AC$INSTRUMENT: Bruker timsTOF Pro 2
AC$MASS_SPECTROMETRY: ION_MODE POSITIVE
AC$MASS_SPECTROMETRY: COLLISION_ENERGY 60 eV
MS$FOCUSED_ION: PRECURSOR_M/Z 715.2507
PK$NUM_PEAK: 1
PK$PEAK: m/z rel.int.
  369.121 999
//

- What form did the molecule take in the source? [2M+Na]+
- Anyone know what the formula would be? C16H18F4N2O2
- Unsaturation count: 7
